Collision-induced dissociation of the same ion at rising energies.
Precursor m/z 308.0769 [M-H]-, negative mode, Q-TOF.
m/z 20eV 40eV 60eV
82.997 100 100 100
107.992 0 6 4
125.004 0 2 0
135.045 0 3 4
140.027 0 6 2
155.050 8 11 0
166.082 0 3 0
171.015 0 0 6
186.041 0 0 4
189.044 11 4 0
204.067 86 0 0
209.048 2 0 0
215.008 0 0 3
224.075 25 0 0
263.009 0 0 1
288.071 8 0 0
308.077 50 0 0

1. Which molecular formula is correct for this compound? C15H16FNO3S
2. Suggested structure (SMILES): COc1cc(F)c(C(C)NC(=O)c2cccs2)cc1OC
